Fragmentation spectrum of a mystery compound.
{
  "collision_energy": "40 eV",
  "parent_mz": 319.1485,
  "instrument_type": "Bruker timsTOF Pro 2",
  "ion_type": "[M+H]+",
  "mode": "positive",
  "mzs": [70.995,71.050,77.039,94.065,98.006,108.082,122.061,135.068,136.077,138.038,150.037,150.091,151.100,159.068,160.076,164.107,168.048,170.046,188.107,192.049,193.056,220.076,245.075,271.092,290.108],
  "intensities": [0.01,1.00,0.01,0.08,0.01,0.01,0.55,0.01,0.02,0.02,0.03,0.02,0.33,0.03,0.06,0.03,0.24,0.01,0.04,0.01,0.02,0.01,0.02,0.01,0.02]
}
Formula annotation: C17H22N2O2S. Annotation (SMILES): CCOc1cc(C)ccc1NCc1csc(C2CCCO2)n1.
